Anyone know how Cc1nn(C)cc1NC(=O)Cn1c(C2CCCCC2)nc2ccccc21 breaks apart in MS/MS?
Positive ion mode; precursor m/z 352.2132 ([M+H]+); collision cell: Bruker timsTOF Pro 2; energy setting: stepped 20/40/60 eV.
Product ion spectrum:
<pre>
m/z 107.061, Int. 3
m/z 109.076, Int. 4
m/z 110.074, Int. 5
m/z 111.056, Int. 2
m/z 119.061, Int. 4 (C7H7N2+)
m/z 124.087, Int. 6 (C6H10N3+)
m/z 152.082, Int. 6 (C7H10N3O+)
m/z 159.092, Int. 2 (C10H11N2+)
m/z 171.092, Int. 2 (C11H11N2+)
m/z 185.108, Int. 3 (C12H13N2+)
m/z 199.124, Int. 2 (C13H15N2+)
m/z 201.139, Int. 42 (C13H17N2+)
m/z 213.139, Int. 3 (C14H17N2+)
m/z 241.134, Int. 2 (C15H17N2O+)
m/z 352.214, Int. 100 (C20H26N5O+)
</pre>
Ion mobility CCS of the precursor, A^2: 189.2
